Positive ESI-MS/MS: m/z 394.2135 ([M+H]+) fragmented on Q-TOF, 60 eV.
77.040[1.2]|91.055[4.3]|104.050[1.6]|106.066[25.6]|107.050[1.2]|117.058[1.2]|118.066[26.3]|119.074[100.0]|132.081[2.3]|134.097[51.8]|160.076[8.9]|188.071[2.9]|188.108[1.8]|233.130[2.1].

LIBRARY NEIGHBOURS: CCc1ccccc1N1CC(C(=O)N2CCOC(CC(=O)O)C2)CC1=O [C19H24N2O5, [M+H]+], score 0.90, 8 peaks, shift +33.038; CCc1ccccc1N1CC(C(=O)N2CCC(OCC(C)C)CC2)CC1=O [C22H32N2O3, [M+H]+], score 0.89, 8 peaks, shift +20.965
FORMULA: C23H27N3O3
DIAGNOSTIC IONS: 91.055 = benzyl/tropylium
SMILES: CCc1ccccc1N1CC(C(=O)Nc2ccc(CC(=O)N(C)C)cc2)CC1=O
